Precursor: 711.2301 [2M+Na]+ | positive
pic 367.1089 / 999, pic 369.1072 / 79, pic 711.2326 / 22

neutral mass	344.1195
formula	C18H20N2O3S
instrument	Bruker timsTOF Pro 2
collision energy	20 eV
ccs	245.6
